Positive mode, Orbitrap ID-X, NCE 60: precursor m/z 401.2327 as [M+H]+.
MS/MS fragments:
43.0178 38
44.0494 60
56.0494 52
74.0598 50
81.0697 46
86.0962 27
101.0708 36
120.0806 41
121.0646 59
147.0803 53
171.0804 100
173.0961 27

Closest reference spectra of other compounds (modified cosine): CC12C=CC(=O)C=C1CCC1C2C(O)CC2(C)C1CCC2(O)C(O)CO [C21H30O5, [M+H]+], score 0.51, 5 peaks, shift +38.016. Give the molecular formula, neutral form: C24H32O5. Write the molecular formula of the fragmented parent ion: C24H33O5+. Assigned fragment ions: 173.0961 C12H13O+, 171.0804 C12H11O+, 147.0803 C10H11O+, 121.0646 C8H9O+, 81.0697 C6H9+, 43.0178 C2H3O+. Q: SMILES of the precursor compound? CCC(=O)OC1(C(C)=O)CCC2C3CCC4=CC(=O)C=CC4(C)C3C(O)CC21C. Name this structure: deprodone propionate.
